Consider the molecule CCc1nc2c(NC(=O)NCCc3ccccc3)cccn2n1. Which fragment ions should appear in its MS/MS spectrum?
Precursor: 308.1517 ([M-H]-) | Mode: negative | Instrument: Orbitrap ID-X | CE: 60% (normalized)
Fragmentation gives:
[41.9980,50];[106.0404,91];[132.0434,104];[161.0824,999].
